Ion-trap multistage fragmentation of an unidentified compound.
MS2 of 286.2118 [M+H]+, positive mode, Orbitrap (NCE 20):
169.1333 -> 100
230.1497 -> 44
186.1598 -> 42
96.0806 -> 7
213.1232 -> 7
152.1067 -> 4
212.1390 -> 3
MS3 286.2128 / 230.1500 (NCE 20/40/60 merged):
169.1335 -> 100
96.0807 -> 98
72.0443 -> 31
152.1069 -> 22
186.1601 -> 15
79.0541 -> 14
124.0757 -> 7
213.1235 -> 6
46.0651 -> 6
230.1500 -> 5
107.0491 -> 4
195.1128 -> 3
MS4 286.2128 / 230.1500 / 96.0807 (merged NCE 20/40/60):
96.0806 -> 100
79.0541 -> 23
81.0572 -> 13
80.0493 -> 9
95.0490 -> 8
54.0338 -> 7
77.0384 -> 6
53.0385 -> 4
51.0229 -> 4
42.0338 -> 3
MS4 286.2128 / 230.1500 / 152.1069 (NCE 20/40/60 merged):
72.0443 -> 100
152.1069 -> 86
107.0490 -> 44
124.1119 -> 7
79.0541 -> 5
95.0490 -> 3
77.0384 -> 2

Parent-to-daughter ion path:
C14H28N3O3+, minus C4H8 gives C10H20N3O3+, minus C4H10N2O3 gives C6H10N+
C14H28N3O3+, minus C4H8 gives C10H20N3O3+, minus CH6N2O2 gives C9H14NO+
Q: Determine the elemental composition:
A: C14H27N3O3
Q: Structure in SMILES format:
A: O=C(C1CCC(N)C(NC(=O)OC(C)(C)C)C1)N(C)C
